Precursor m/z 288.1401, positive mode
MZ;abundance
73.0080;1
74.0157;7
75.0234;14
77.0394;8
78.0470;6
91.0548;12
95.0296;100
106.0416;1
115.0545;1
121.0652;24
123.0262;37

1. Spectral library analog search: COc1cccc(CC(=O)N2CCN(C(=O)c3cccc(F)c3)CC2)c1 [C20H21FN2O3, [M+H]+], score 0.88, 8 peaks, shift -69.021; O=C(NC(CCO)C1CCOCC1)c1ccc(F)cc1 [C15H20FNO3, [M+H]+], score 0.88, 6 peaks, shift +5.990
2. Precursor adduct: [M+H]+
3. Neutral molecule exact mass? 287.1322
4. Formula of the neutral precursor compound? C17H18FNO2
5. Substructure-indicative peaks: 121.0652 = methoxybenzyl; 91.0548 = benzyl/tropylium
6. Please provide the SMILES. COc1ccc(CCCNC(=O)c2ccc(F)cc2)cc1
7. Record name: 4-fluoro-N-[3-(4-methoxyphenyl)propyl]benzamide
8. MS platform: Bruker timsTOF Pro 2
9. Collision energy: 60 eV
10. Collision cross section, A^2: 160.0
